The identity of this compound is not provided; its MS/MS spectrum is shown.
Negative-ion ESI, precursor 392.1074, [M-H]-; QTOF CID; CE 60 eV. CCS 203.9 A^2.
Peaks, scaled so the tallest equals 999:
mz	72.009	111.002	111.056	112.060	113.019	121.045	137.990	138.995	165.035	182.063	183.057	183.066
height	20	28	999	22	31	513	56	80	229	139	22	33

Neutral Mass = 393.1159
Formula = C18H20FN3O4S
Rdbe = 10
Smiles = CC(C)C(=O)Nc1nc(CC(=O)NC(Cc2ccc(F)cc2)C(=O)O)cs1
